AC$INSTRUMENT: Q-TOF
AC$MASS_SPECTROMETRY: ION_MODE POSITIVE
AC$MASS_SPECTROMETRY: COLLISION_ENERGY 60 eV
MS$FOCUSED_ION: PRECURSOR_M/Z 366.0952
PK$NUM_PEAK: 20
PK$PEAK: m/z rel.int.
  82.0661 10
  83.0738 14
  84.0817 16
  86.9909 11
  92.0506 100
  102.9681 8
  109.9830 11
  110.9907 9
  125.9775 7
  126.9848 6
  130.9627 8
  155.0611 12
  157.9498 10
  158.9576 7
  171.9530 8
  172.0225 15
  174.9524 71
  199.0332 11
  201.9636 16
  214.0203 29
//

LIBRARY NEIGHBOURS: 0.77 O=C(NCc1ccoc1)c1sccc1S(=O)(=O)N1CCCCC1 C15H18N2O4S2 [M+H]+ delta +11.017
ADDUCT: [M+H]+
CANDIDATE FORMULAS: C13H24Cl2F2NO2P (-2.9 ppm), C16H19N3O3S2 (+3.1 ppm), C24H12FNO2 (+7.4 ppm), C13H20F5NOS2 (-7.5 ppm); 120 CHNOPSFCl formulas within 10 ppm
FORMULA: C16H19N3O3S2
FRAGMENTS: 174.9524 C5H3O3S2+; 92.0506 C6H6N+; 84.0817 C5H10N+
SMILES: O=C(NCc1ccccn1)c1sccc1S(=O)(=O)N1CCCCC1
